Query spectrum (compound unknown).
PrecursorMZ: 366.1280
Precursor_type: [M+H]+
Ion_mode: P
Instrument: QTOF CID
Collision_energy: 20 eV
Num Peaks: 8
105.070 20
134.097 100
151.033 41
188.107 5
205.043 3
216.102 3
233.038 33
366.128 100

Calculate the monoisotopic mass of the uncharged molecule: 365.1198. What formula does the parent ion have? C20H20N3O2S+. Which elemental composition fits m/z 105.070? C8H9+. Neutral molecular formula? C20H19N3O2S. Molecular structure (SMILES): c1ccc(CCN2CC(C(=O)Nc3ccc4scnc4c3)CC2=O)cc1. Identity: N-(1,3-benzothiazol-5-yl)-5-oxo-1-(2-phenylethyl)pyrrolidine-3-carboxamide.
